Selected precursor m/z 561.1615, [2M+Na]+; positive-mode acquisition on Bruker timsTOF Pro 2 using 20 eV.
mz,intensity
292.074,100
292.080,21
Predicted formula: C13H13F2NO3
